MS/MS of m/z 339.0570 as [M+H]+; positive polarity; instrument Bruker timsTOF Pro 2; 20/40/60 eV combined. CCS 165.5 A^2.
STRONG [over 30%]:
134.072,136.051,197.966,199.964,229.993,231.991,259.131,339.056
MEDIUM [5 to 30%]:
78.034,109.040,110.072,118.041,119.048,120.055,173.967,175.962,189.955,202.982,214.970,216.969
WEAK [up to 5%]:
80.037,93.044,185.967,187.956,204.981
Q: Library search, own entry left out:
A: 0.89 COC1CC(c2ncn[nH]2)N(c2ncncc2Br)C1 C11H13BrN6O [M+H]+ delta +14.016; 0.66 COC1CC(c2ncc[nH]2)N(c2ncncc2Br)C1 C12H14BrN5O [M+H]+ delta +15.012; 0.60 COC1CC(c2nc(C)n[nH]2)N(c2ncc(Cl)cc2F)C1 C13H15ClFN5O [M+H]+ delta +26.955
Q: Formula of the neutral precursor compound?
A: C12H15BrN6O
Q: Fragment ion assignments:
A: 259.131 C12H15N6O+; 229.993 C7H9BrN3O+; 197.966 C6H5BrN3+; 136.051 C6H6N3O+; 134.072 C7H8N3+
Q: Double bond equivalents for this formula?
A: 8
Q: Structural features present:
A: methoxy, pyrrolidine, pyrimidine, aryl bromide
Q: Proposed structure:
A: COC1CC(c2nc(C)n[nH]2)N(c2ncncc2Br)C1
